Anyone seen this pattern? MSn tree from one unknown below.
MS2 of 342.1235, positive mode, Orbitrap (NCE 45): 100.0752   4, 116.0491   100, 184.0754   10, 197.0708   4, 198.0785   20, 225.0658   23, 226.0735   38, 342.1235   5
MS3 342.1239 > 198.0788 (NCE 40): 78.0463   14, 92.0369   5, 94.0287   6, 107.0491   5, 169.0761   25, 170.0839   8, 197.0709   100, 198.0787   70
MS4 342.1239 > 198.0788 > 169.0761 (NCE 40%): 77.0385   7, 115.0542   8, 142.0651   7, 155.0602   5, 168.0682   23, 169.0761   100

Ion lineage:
C21H16N3O2+ -(C9H6NO)-> C12H10N2O+ -(CHO)-> C11H9N2+
ADDUCT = [M+H]+
FORMULA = C21H15N3O2
SMILES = Cc1ccc2c(c1)N(Cc1ccc(C#N)cc1)C(=O)c1cccnc1O2
